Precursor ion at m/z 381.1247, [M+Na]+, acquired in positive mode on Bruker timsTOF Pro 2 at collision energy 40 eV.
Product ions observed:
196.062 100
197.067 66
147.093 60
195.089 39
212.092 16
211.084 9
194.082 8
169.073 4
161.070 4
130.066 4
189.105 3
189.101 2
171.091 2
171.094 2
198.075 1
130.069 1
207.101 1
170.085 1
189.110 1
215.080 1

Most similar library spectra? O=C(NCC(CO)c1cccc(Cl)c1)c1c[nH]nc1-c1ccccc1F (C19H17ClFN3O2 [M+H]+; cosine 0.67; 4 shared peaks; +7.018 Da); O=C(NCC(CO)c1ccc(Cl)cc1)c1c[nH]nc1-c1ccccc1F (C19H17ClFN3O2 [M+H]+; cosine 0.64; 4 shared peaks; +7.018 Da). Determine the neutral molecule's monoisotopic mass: 358.1351. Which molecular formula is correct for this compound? C19H22N2O3S. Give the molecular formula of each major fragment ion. 212.092 C11H13N2NaO+; 197.067 C10H10N2NaO+; 196.062 C10H9N2NaO+; 195.089 C11H12N2Na+; 147.093 C9H11N2+. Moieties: amide, aniline nitrogen, sulfonamide, benzene ring. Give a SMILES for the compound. N1(S(=O)(=O)c2ccc(CC)cc2)CCCc2cccc(NC(C)=O)c21.
